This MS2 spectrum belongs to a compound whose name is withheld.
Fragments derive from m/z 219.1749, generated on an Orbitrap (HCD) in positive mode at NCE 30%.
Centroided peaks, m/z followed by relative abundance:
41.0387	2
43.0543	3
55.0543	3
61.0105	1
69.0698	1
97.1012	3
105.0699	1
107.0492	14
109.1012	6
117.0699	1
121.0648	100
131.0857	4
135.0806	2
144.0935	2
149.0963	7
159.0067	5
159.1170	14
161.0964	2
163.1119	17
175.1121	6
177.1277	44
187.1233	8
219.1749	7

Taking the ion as [M+H]+, the neutral mass is 219.1749 - 1.0073 = 218.1676 Da.
A 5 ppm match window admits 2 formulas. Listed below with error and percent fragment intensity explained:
C15H22O +2.6 ppm, 94%
C12H23FO2 -2.7 ppm, 5%
C15H22O (+2.6 ppm, RDBE 5) gives the best fit to the product ions.
Main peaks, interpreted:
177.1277 C12H17O+, loss of C3H6
163.1119 C11H15O+, loss of C4H8
159.1170 C12H15+, loss of C3H8O
121.0648 C8H9O+, loss of C7H14
107.0492 C7H7O+, loss of C8H16
Predicted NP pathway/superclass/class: Terpenoids > Sesquiterpenoids
Top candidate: Aristolone, C15H22O, SMILES CC1CCCC2=CC(=O)C3C(C3(C)C)C21C
